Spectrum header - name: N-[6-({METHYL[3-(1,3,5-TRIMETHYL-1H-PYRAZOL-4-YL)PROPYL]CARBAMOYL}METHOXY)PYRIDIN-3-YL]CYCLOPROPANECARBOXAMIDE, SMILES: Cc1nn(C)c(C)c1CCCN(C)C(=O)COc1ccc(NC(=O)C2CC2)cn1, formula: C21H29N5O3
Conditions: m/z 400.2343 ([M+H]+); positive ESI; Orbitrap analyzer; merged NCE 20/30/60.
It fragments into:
Mz: [219.076, 69.033, 123.055, 191.082, 161.071, 400.234, 123.091]
h: [1000, 487, 168, 121, 93, 73, 31]
assignment: ["C11H11N2O3+", "C4H5O+", "C6H7N2O+", "C10H11N2O2+", "C9H9N2O+", "C21H30N5O3+", "C7H11N2+"]
